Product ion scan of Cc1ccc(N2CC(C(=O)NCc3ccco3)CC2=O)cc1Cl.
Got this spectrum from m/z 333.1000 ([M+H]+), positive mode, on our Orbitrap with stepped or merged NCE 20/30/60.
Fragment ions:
[53.0384,14] [81.0332,100] [154.0416,24] [180.0656,4] [208.0523,2] [265.0738,8] [333.1003,6]
